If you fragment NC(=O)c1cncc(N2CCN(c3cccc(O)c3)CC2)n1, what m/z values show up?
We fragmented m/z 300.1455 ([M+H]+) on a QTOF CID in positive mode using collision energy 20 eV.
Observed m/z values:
165.078,8 C7H9N4O+
228.114,6
255.125,100 C14H15N4O+
283.120,15 C15H15N4O2+
300.146,79 C15H18N5O2+
